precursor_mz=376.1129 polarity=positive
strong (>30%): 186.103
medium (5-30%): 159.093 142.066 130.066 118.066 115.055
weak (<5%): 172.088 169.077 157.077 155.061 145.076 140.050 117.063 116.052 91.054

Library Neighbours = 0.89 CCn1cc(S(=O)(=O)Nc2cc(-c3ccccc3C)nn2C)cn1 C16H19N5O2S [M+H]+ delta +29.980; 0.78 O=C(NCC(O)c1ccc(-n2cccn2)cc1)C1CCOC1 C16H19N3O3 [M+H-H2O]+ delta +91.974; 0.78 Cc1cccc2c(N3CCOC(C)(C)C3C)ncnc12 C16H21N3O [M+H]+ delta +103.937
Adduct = [M+H]+
Neutral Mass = 375.1053
Formula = C18H18FN3O3S
Groups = methoxy, sulfonamide, benzene ring, pyrazole, aryl fluoride
Smiles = COc1ccc(S(=O)(=O)Nc2cc(-c3ccccc3C)nn2C)cc1F
Name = 3-fluoro-4-methoxy-N-[1-methyl-3-(2-methylphenyl)-1H-pyrazol-5-yl]benzene-1-sulfonamide
Instrument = Bruker timsTOF Pro 2
Collision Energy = 60 eV
Ccs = 188.0
